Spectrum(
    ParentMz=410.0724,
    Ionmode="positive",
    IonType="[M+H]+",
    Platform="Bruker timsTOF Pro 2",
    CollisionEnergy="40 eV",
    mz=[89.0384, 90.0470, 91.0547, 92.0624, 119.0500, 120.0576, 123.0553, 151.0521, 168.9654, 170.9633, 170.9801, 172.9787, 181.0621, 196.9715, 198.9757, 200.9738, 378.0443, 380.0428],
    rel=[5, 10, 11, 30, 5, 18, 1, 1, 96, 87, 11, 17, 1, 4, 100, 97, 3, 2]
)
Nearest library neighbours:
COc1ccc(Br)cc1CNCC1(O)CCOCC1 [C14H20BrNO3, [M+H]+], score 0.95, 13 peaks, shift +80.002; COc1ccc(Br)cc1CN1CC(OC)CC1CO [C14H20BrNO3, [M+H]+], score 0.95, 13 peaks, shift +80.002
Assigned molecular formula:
C17H20BrN3O4
Identify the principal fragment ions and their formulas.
198.9757 C8H8BrO+, 170.9801 C7H8Br+, 168.9654 C7H6Br+, 92.0624 C7H8+, 91.0547 C7H7+
Which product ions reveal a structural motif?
91.0547 = benzyl/tropylium
Which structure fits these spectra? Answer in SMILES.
COCCn1nc(C(=O)N(C)Cc2cc(Br)ccc2OC)ccc1=O
